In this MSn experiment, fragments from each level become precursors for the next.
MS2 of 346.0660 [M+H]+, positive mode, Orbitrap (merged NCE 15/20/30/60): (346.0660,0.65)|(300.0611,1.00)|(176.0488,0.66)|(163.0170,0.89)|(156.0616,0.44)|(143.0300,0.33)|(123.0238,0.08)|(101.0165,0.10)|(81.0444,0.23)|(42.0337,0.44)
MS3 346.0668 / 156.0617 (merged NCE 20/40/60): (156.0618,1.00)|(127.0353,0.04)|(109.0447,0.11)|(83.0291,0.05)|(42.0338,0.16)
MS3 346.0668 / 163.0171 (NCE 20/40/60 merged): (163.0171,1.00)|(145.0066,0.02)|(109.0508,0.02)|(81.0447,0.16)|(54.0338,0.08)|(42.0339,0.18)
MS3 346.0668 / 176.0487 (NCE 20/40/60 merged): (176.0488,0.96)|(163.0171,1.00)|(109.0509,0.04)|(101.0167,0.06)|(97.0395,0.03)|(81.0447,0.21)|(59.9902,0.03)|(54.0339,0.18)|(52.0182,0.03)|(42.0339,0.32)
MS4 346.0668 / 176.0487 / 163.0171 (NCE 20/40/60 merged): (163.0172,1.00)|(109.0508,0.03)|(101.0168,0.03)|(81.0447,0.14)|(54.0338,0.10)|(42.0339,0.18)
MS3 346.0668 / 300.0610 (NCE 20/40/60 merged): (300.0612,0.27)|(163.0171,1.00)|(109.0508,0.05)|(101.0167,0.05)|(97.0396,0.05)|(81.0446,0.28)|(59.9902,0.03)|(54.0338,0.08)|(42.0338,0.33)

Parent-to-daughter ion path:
C13H14F2N3O4S+, minus C5H6N2O4S gives C8H8F2N+
C13H14F2N3O4S+, minus C8H4F2O2 gives C5H10N3O2S+
C13H14F2N3O4S+, minus CH2O2 gives C12H12F2N3O2S+
Q: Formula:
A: C13H13F2N3O4S
Q: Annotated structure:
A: CN(C(C(=O)O)c1c(F)cccc1F)S(=O)(=O)c1cn(C)cn1
